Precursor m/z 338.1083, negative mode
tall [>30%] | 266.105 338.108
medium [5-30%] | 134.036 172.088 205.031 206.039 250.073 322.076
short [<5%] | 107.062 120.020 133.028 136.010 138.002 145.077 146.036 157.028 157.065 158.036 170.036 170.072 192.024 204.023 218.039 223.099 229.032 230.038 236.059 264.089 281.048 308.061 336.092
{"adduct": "[M-H]-", "neutral_mass": "339.1154", "formula": "C17H17N5OS", "groups": "pyrazole, thiazole, pyrimidine", "smiles": "Cc1csc(-c2cnc(C=Cc3c(C4CC4)cnn3C)[nH]c2=O)n1", "instrument": "Bruker timsTOF Pro 2", "collision_energy": "40 eV", "ccs": "202.0"}
